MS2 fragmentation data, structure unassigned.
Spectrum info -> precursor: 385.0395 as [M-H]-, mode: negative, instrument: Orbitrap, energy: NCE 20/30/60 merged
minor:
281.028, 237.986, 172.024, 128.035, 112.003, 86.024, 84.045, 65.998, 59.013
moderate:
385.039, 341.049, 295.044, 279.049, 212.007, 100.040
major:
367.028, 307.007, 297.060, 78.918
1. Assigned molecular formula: C15H19BrN2O5
2. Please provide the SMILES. Cc1cc(C)c(NC(=O)CN(CC(=O)O)CC(=O)O)c(C)c1Br
3. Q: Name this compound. Mebrofenin
